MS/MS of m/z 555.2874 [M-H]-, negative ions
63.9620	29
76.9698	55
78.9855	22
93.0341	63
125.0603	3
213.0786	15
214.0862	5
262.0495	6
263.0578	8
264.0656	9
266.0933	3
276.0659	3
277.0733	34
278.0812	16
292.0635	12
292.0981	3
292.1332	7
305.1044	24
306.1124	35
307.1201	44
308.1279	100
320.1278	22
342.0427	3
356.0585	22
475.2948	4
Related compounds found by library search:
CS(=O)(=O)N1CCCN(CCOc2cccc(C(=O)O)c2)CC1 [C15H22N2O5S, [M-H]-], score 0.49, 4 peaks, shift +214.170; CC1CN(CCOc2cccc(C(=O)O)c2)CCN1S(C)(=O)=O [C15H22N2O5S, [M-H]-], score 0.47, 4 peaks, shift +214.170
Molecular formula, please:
C31H44N2O5S
What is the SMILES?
CCCCc1oc2ccc(NS(C)(=O)=O)cc2c1C(=O)c1ccc(OCCCN(CCCC)CCCC)cc1
What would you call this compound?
Dronedarone
Which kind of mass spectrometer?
Orbitrap ID-X
CE:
NCE 60
